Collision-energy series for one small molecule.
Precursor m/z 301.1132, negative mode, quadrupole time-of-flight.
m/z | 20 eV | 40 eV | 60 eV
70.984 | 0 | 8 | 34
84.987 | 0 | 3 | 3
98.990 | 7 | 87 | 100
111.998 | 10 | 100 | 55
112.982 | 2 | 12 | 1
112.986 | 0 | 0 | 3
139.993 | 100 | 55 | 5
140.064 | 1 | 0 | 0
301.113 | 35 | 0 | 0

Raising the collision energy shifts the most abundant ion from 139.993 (C4H2N3OS-) to 98.990 (C4H3OS-).
Q: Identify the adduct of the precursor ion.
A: [M-H]-
Q: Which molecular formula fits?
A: C15H18N4OS
Q: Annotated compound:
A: 1-[3-(2-methylphenyl)pyrrolidin-1-yl]-2-(4H-1,2,4-triazol-3-ylsulfanyl)ethan-1-one
Q: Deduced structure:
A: c1nnc(SCC(=O)N2CCC(c3ccccc3C)C2)[nH]1
